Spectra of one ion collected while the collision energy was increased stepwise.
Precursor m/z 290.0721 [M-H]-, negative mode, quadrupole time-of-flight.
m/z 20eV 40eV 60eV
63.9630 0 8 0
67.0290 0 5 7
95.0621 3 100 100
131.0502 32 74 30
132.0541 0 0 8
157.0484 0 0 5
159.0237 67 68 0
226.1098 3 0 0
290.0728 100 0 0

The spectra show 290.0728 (C12H12N5O2S-) as the strongest signal at low energy, with 95.0621 (C5H7N2-) taking its place at high energy.
Assigned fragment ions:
159.0237 C5H7N2O2S-, 95.0621 C5H7N2-
Based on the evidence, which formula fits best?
C12H13N5O2S
Molecular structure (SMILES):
CCn1cnc(S(=O)(=O)Nc2cccc3[nH]cnc23)c1
